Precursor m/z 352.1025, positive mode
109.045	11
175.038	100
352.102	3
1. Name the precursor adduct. [M+H]+
2. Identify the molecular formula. C15H12F3N5O2
3. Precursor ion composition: C15H13F3N5O2+
4. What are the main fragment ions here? 175.038 C8H6F3O+
5. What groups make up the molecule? amide, benzene ring, pyridine, trifluoromethyl
6. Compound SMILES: n1ccc(C(=O)NCc2ccc(OC(F)(F)F)cc2)c2nnn(C)c12
7. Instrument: Bruker timsTOF Pro 2
8. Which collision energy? 20/40/60 eV combined
9. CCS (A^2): 182.1
